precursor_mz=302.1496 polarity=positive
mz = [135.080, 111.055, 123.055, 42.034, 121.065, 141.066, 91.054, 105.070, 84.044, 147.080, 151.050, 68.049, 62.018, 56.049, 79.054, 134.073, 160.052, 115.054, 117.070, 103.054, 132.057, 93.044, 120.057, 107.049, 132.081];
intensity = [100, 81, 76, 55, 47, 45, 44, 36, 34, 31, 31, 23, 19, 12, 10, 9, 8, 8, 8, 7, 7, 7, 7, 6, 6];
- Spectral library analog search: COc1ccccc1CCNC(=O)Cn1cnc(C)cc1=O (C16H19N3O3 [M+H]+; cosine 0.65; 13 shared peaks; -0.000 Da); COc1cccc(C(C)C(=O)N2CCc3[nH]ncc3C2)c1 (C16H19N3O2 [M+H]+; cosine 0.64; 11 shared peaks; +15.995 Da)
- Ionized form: [M+H]+
- exact_mass_neutral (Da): 301.1426
- Assigned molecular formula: C16H19N3O3
- Canonical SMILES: COc1ccc(CCNC(=O)Cn2cncc(C)c2=O)cc1
- MS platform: Orbitrap ID-X
- Which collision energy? NCE 60
